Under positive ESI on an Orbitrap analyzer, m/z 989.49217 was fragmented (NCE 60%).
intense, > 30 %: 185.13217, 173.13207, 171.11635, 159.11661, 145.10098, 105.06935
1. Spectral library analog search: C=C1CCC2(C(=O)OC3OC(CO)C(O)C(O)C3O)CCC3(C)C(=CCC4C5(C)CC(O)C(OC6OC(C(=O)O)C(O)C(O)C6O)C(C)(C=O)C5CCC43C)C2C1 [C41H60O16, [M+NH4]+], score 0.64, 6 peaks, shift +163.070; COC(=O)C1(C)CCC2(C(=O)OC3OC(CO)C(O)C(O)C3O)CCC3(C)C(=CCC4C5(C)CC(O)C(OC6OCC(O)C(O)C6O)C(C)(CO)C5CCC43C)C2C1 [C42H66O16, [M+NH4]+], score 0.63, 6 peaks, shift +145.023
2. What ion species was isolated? [M+H]+
3. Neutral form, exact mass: 988.4879
4. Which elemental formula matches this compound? C48H76O21
5. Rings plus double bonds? 11
6. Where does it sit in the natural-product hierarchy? Terpenoids; Triterpenoids; Oleanane triterpenoids
7. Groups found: ester; alcohol; methoxy; glycoside
8. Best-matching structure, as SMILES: COC(=O)C1(C)CCC2(C(=O)OC3OC(CO)C(O)C(O)C3O)CCC3(C)C(=CCC4C5(C)CC(O)C(OC6OCC(OC7OC(CO)C(O)C(O)C7O)C(O)C6O)C(C)(CO)C5CCC43C)C2C1
9. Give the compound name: Esculentoside H
10. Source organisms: Phytolacca americana, Phytolacca acinosa, Phytolacca octandra, Phytolacca icosandra
